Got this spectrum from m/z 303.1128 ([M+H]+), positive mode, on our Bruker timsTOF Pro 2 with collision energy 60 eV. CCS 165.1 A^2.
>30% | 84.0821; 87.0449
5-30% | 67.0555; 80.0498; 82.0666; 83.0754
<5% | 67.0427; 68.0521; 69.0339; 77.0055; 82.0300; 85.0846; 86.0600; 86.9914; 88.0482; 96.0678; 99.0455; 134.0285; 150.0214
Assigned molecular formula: C11H18N4O4S. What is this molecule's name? 4-{[3-(1H-1,2,3-triazol-1-yl)piperidin-1-yl]sulfonyl}butanoic acid. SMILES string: O=C(O)CCCS(=O)(=O)N1CCCC(n2ccnn2)C1.
